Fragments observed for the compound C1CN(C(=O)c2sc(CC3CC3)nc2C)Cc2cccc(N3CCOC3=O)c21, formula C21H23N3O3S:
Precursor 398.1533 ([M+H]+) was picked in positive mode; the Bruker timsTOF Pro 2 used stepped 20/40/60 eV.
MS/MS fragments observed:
mz | Relative
--- | ---
70.996 | 3
108.081 | 3
112.022 | 12
115.055 | 3
116.060 | 3
130.066 | 7
143.074 | 4
152.054 | 17
158.097 | 7
180.048 | 53
202.086 | 9
217.098 | 9
245.092 | 5
398.154 | 100
Ion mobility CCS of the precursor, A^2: 195.3
